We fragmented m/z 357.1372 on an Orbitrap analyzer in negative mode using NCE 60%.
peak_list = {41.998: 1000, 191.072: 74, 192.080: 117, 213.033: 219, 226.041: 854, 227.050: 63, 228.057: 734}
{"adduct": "[M-H]-", "candidate_formulas": "C20H23ClN2O2 (-0.9 ppm), C10H20F6N4O3 (+1.4 ppm), C13H22F4N4OS (-1.6 ppm), C13H23ClN8S (-2.8 ppm), C14H23F4N2O2P (+3.2 ppm); 36 CHNOPSFCl formulas within 5 ppm", "formula": "C20H23ClN2O2", "rdbe": "10", "groups": "amide, alcohol, benzene ring, indole, aryl chloride", "smiles": "CC(C(=O)NC(CO)C(C)C)c1ccc2c(c1)[nH]c1ccc(Cl)cc12"}
